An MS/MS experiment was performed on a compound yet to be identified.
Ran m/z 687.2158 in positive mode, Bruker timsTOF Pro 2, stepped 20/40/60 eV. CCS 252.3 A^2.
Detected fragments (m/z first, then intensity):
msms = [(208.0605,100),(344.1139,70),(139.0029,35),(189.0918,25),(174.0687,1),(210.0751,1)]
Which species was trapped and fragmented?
[2M+H]+
Formula:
C18H17NO6
Which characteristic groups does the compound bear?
carboxylic acid; amide; benzene ring; pyrrolidine; furan
Give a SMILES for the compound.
C(=O)(O)c1coc(C(=O)N2CCCC2c2ccc3c(c2)OCCO3)c1
